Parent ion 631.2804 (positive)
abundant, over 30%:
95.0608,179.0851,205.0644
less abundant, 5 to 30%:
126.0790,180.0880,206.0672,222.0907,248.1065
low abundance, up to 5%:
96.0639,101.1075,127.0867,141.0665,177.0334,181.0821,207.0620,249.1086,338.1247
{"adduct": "[2M+H]+", "formula": "C12H21N5O3S", "fragments": "248.1065 C9H18N3O3S+, 222.0907 C7H16N3O3S+, 205.0644 C7H13N2O3S+, 179.0851 C6H15N2O2S+, 95.0608 C5H7N2+", "smiles": "CC(NC(=O)N1CCCN(S(C)(=O)=O)CC1)c1cn[nH]c1", "name": "4-methanesulfonyl-N-[1-(1H-pyrazol-4-yl)ethyl]-1,4-diazepane-1-carboxamide", "instrument": "Bruker timsTOF Pro 2", "collision_energy": "60 eV", "ccs": "232.5"}
